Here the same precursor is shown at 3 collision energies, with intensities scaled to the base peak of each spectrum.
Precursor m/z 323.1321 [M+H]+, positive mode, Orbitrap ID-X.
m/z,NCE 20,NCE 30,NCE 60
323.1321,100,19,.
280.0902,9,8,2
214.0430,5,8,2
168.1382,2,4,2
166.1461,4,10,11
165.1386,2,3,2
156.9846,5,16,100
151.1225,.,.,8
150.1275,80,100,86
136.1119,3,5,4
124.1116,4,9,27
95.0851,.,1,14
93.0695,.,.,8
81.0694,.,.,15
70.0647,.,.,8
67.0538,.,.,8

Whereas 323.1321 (C17H21ClFN2O+) is the most intense fragment under gentle conditions, 156.9846 (C7H3ClFO+) prevails under harsh ones.
1. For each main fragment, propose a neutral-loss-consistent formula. 166.1461 C10H18N2+; 156.9846 C7H3ClFO+; 150.1275 C10H16N+; 124.1116 C8H14N+; 95.0851 C7H11+; 81.0694 C6H9+
2. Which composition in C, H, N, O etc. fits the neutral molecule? C17H20ClFN2O
3. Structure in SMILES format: O=C(c1ccc(F)cc1Cl)N1CC(N2CC3CCCC3C2)C1
